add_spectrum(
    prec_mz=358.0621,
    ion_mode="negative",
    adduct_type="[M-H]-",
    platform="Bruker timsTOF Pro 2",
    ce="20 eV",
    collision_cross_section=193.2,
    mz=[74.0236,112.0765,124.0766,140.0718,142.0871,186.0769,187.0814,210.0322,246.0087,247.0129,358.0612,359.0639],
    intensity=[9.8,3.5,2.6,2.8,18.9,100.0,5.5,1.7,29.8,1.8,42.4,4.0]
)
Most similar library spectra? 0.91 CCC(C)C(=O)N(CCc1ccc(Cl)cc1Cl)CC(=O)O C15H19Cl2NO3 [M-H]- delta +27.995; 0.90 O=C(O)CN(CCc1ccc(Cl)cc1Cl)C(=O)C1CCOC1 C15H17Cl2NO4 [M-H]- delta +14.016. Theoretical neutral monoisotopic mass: 359.0691. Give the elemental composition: C16H19Cl2NO4. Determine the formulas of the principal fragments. 246.0087 C10H10Cl2NO2-, 186.0769 C8H12NO4-, 142.0871 C7H12NO2-. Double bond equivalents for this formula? 7. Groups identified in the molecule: carboxylic acid; amide; benzene ring; aryl chloride. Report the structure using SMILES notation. O=C(O)CN(CCc1ccc(Cl)cc1Cl)C(=O)CC1CCOC1.
